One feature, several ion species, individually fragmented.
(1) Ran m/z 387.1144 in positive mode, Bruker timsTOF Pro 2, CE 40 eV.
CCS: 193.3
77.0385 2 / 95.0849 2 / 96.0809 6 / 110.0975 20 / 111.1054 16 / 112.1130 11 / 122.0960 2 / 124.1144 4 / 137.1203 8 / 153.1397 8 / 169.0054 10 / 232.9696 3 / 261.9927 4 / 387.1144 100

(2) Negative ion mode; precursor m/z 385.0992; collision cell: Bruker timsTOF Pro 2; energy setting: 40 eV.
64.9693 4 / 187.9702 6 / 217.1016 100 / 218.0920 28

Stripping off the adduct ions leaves 386.1071 from 387.1144 as [M+H]+; 386.1065 from 385.0992 as [M-H]-.
Formula	C17H23ClN2O4S
Fragments	from the [M+H]+ precursor, 169.0054 C8H6ClO2+; 137.1203 C9H15N+; 112.1130 C7H14N+; 111.1054 C7H13N+; 110.0975 C7H12N+
Smiles	Cc1c(C(=O)O)cc(Cl)cc1S(=O)(=O)N1CCC2(CCCN(C)C2)C1
Name	5-chloro-2-methyl-3-({7-methyl-2,7-diazaspiro[4.5]decan-2-yl}sulfonyl)benzoic acid
